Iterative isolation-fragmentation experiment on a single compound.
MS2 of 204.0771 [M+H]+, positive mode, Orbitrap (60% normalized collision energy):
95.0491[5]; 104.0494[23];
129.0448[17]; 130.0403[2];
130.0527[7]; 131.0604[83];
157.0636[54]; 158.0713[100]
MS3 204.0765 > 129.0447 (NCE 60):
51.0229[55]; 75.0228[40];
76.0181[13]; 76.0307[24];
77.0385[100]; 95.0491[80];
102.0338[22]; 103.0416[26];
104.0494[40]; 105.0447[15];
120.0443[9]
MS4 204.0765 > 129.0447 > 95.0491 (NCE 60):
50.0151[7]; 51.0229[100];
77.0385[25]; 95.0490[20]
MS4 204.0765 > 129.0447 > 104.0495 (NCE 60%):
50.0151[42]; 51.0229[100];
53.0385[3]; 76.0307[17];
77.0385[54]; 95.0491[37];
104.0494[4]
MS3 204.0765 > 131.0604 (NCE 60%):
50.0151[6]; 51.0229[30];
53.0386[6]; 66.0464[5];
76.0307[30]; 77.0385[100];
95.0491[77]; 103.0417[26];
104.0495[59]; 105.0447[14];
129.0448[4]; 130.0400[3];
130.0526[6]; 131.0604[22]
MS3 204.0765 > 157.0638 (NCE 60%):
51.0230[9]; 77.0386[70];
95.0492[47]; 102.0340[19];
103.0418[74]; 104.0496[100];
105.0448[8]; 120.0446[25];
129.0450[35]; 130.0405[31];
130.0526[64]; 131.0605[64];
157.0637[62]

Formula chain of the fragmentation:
C10H10N3O2+ -(C2H5NO2)-> C8H5N2+
C10H10N3O2+ -(C2H3NO2)-> C8H7N2+
C10H10N3O2+ -(CH3O2)-> C9H7N3+
1. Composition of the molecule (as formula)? C10H9N3O2
2. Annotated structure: O=C(O)CNc1ncnc2ccccc12
